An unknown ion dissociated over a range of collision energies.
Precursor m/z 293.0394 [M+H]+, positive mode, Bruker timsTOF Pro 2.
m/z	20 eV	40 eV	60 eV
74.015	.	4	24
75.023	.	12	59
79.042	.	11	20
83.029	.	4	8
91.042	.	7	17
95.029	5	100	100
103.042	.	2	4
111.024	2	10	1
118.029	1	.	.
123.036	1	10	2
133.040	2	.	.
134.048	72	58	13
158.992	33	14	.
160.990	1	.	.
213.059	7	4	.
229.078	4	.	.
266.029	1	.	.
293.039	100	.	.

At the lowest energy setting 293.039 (C13H10FN2O3S+) is the base peak; at the highest, 95.029 (C6H4F+) is.
Peak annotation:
158.992 C6H4FO2S+, 134.048 C7H6N2O+, 95.029 C6H4F+, 91.042 C6H5N+, 75.023 C6H3+, 74.015 C6H2+
Which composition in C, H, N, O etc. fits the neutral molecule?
C13H9FN2O3S
Suggested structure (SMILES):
O=S(=O)(Nc1noc2ccccc12)c1ccccc1F
